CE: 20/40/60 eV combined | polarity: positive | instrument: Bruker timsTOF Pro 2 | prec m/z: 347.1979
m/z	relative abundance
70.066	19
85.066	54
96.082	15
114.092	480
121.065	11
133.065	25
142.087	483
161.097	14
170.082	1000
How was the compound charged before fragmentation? [M+H]+
Give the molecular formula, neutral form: C19H26N2O4
Rings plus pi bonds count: 8
Substructure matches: amide, lactam, alcohol, methoxy, benzene ring
Structure, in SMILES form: COc1cccc(C2(CNC(=O)CN3CCCCC(O)C3=O)CC2)c1
Compound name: 2-(3-hydroxy-2-oxoazepan-1-yl)-N-{[1-(3-methoxyphenyl)cyclopropyl]methyl}acetamide
